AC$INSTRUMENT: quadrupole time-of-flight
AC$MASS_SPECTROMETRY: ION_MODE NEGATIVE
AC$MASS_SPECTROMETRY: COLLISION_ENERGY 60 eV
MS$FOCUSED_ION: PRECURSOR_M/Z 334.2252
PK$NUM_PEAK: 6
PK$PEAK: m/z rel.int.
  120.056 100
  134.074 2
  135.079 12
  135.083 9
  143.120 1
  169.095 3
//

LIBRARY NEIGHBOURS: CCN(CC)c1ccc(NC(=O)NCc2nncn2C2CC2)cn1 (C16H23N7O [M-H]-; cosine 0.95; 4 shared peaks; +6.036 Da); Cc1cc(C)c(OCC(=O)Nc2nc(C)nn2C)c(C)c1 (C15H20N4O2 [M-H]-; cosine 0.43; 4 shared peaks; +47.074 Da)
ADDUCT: [M-H]-
NEUTRAL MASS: 335.2321
FORMULA: C17H29N5O2
FRAGMENTS: 135.079 C7H9N3-; 120.056 C6H6N3-
RDBE: 6
SMILES: O=C(NC(C)CC)C(C)NC(=O)Nc1ccc(N(CC)CC)nc1
